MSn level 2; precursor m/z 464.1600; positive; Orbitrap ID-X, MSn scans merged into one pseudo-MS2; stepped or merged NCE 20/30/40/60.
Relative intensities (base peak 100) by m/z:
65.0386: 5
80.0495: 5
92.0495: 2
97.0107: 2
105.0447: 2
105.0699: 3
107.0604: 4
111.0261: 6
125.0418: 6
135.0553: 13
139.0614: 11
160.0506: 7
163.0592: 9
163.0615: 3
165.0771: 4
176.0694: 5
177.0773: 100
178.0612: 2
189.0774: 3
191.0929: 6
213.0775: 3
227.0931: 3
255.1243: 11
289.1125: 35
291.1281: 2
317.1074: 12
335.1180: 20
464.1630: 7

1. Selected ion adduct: [M+H]+
2. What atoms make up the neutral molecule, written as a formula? C20H25N5O6S
3. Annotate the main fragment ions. 335.1180 C15H19N4O3S+; 317.1074 C15H17N4O2S+; 289.1125 C14H17N4OS+; 177.0773 C8H9N4O+; 135.0553 C7H7N2O+
4. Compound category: Amino acids, peptides, and analogues
5. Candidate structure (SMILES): c1(C(=O)NC(CCC(=O)O)C(=O)O)cc(C)c(CCC2CNc3[nH]c(N)nc(=O)c3C2)s1
6. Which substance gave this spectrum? Pelitrexol
